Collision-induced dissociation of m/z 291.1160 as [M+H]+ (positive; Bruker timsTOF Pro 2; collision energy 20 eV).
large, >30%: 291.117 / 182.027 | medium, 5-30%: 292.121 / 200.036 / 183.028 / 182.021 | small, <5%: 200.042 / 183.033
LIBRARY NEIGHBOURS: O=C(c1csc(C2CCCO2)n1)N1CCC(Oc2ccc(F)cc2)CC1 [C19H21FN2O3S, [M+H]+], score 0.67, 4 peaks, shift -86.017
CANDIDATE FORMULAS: C15H18N2O2S (-0.6 ppm), C23H14 (-2.9 ppm), C11H18N2O7 (-9.2 ppm), C11H19F4O2P (+9.8 ppm); 39 CHNOPSFCl formulas within 10 ppm
FORMULA: C15H18N2O2S
FRAGMENTS: 182.027 C8H8NO2S+
GROUPS: amide; benzene ring; thiazole
SMILES: Cc1ccccc1CCNC(=O)Cn1c(C)csc1=O
